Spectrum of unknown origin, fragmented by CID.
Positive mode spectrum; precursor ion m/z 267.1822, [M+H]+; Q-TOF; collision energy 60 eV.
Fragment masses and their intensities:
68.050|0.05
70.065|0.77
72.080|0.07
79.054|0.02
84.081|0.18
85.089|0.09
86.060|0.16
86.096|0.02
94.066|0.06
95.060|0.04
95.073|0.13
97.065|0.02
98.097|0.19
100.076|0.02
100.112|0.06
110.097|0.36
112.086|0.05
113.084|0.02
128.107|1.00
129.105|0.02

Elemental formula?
C13H22N4O2
Which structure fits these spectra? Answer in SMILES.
C(C(=O)Nc1cc(C)nn1C)N1CC(C)OCC1C
